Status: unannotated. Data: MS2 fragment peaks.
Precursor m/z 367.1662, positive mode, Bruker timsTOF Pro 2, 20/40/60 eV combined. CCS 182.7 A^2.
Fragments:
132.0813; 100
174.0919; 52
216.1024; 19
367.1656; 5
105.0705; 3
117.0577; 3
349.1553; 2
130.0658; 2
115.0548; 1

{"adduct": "[M+H]+", "formula": "C21H22N2O4", "smiles": "CC(=O)N1CCc2ccccc2C1CC(=O)NCc1cccc(C(=O)O)c1"}
